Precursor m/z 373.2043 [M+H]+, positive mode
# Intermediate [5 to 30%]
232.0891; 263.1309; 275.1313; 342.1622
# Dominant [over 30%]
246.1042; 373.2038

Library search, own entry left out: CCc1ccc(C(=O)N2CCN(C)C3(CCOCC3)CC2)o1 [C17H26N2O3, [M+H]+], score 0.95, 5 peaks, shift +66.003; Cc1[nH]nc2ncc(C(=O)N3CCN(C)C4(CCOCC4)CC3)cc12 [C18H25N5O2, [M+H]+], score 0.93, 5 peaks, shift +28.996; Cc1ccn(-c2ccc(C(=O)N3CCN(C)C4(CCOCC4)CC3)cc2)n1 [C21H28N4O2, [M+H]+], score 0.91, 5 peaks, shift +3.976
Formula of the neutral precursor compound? C20H25FN4O2
What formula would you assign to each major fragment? 342.1622 C19H21FN3O2+; 275.1313 C14H16FN4O+; 263.1309 C13H16FN4O+; 246.1042 C13H13FN3O+; 232.0891 C12H11FN3O+
Enter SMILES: CN1CCN(C(=O)c2ccn(-c3ccc(F)cc3)n2)CCC12CCOCC2
Instrument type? Bruker timsTOF Pro 2
Collision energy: 20 eV
Collision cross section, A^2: 186.4
